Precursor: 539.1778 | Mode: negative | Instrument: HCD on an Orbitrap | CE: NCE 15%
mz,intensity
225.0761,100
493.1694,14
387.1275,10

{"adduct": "[M+HCOO]-", "neutral_mass": "494.1788", "formula": "C24H30O11", "fragments": "493.1694 C24H29O11-, 225.0761 C11H13O5-", "smiles": "OC1C(O)C(CO)OC(Oc2ccc(COC(=O)C(O)(Cc3ccc(O)cc3)C(C)O)cc2)C1O", "name": "challenge-204"}
